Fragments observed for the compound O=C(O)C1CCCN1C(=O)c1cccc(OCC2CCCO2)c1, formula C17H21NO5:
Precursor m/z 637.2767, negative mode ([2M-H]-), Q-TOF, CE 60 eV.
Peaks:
318.135 100 C17H20NO5-
190.088 84 C11H12NO2-
246.114 38 C14H16NO3-
188.072 22 C11H10NO2-
121.029 13 C7H5O2-
146.027 8
190.049 4 C10H8NO3-
CCS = 241.3
